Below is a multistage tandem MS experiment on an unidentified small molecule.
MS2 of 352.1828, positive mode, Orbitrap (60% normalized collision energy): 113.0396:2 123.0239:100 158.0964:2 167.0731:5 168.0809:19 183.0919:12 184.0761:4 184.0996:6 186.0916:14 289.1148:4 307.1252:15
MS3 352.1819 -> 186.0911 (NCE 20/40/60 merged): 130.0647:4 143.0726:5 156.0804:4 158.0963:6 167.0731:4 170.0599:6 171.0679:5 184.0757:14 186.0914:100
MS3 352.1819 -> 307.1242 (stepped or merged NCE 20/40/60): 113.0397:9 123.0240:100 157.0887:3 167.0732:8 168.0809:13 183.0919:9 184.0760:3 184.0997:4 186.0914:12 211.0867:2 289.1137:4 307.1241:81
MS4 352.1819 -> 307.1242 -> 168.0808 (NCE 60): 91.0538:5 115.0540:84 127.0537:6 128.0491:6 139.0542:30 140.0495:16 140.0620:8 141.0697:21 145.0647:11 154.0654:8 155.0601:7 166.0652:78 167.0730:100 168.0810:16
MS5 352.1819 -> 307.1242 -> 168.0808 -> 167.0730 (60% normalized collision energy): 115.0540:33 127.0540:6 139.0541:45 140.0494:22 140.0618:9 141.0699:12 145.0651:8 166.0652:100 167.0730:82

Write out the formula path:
C21H23FN3O+ -(C2H7N)-> C19H16FN2O+ -(C7H6FNO)-> C12H10N+ -(H)-> C12H9N+
{"adduct": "[M+H]+", "formula": "C21H22FN3O", "class": "Indoles and derivatives / Carbazoles", "smiles": "CN(C)C1CCc2[nH]c3ccc(NC(=O)c4ccc(F)cc4)cc3c2C1"}
